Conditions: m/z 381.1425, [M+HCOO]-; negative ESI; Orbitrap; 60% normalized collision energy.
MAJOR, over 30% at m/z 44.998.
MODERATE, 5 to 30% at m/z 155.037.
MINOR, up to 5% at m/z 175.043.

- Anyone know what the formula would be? C18H19F3N2O
- Parent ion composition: C19H20F3N2O3-
- Output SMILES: c1ccccc1C(N)CNC(=O)CC(c1ccccc1)C(F)(F)F
